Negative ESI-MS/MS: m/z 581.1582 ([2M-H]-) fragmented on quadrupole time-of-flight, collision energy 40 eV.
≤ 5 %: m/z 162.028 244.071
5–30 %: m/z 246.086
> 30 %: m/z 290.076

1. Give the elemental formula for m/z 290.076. C11H11F3N3O3-
2. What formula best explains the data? C11H12F3N3O3
3. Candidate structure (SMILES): O=C(O)C1(O)CCCN(c2ccc(C(F)(F)F)nn2)C1
